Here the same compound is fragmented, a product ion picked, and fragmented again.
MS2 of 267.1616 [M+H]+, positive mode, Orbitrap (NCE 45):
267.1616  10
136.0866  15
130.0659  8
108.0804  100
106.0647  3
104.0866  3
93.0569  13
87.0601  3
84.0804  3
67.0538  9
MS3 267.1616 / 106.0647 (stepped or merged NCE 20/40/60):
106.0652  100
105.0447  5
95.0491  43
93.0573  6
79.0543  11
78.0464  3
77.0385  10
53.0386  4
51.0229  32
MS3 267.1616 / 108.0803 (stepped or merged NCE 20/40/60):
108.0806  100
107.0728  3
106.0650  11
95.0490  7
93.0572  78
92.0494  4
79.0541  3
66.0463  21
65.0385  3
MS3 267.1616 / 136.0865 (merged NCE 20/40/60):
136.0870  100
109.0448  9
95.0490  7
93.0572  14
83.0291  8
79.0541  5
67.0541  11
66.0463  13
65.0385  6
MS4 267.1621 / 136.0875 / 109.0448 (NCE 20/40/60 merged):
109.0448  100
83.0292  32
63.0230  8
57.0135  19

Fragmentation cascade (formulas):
C13H20FN4O+, minus C6H12FN3O gives C7H8N+
C13H20FN4O+, minus C6H10FN3O gives C7H10N+
C13H20FN4O+, minus C6H10FNO gives C7H10N3+
FORMULA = C13H19FN4O
SMILES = Cn1nnc2c1CC(C(=O)N1CCCC1CF)CC2
